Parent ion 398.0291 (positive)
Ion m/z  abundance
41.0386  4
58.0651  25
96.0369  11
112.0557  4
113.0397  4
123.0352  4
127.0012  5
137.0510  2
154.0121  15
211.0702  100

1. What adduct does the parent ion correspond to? [M+H]+
2. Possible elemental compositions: C17H14Cl2FN3OS (-0.1 ppm), C11H11F3N5O4PS (-0.8 ppm), C15H4FN7O6 (+2.8 ppm), C15H12FN3O5S2 (+4.0 ppm), C22H11Cl2F2N (-4.6 ppm); 103 CHNOPSFCl formulas within 5 ppm
3. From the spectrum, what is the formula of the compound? C17H14Cl2FN3OS
4. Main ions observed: 211.0702 C10H12FN2S+, 154.0121 C7H5FNS+, 96.0369 C6H5F+, 58.0651 C3H8N+, 41.0386 C3H5+
5. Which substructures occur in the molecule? urea; thioether; benzene ring; aryl fluoride; aryl chloride
6. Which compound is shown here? JR-AB2-011
7. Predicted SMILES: CC1CN(C(=O)Nc2ccc(Cl)c(Cl)c2)C(=Nc2ccc(F)cc2)S1
8. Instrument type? Orbitrap ID-X, MSn scans merged into one pseudo-MS2
9. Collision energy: stepped or merged NCE 20/30/40/60
